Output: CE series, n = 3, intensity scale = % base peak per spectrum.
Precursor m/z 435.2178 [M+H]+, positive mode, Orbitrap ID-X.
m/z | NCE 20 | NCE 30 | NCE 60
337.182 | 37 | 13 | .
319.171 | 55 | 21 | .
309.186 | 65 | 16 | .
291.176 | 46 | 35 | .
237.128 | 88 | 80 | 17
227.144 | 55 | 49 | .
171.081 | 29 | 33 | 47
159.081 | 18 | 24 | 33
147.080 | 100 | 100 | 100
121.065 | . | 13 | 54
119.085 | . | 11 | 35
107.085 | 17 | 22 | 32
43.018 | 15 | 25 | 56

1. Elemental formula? C24H31FO6
2. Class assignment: Pregnane steroids
3. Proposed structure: CC(=O)OCC(=O)C1(O)C(C)CC2C3CCC4=CC(=O)C=CC4(C)C3(F)C(O)CC21C
4. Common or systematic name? Dexamethasone acetate
